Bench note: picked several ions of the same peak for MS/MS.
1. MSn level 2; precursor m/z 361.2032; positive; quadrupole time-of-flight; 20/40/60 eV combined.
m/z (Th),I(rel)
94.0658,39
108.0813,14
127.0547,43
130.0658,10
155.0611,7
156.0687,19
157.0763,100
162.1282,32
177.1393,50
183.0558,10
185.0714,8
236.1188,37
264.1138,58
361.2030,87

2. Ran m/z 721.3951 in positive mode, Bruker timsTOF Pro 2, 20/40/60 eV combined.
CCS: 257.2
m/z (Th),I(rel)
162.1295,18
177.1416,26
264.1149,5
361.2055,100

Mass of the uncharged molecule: 360.1959 from 361.2032 as [M+H]+, 360.1939 from 721.3951 as [2M+H]+.
Molecular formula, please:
C22H24N4O
Annotate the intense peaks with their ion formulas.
from the [M+H]+ precursor, 264.1138 C16H14N3O+, 236.1188 C15H14N3+, 177.1393 C11H17N2+, 157.0763 C10H9N2+, 94.0658 C6H8N+
Which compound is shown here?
2-(1-methyl-1H-pyrrol-2-yl)-1-(6-phenylpyridazine-4-carbonyl)azepane
Annotation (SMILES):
Cn1cccc1C1CCCCCN1C(=O)c1cnnc(-c2ccccc2)c1
